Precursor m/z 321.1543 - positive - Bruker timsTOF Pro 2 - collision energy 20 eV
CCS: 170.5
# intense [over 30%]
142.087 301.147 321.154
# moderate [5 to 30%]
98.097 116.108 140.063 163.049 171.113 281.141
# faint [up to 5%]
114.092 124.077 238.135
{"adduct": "[M+H]+", "formula": "C13H19F3N4O2", "fragments": "301.147 C13H19F2N4O2+; 171.113 C8H15N2O2+; 163.049 C6H6F3N2+; 142.087 C7H12NO2+; 116.108 C6H14NO+", "smiles": "c1(CNC(=O)N2CC(C)C(CO)C2)cn(C)nc1C(F)(F)F"}
